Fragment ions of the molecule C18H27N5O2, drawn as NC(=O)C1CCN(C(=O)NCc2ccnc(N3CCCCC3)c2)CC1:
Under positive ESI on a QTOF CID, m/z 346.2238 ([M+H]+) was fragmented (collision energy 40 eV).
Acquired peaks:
{84.081, 0.03}
{112.076, 0.10}
{127.087, 0.02}
{162.067, 0.04}
{216.113, 0.06}
{218.129, 1.00}
{346.224, 0.03}
